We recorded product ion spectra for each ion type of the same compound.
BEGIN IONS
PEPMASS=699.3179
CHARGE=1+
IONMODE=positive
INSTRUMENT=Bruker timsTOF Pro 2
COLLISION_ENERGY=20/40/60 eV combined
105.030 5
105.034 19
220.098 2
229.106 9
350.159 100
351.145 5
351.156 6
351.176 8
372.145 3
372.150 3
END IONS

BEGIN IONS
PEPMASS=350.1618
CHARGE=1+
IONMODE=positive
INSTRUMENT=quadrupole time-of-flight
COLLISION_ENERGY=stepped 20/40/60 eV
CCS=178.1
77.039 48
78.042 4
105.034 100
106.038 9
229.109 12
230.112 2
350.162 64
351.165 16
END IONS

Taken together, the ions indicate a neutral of 349.1553 from 699.3179 as [2M+H]+; 349.1545 from 350.1618 as [M+H]+.
Question: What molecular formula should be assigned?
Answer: C19H19N5O2
Question: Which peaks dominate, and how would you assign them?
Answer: from the [2M+H]+ precursor, 350.159 C19H20N5O2+; 229.106 C12H13N4O+; 105.034 C7H5O+
Question: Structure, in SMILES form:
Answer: Cc1ccnc(-c2noc(C3CCCN(C(=O)c4ccccc4)C3)n2)n1
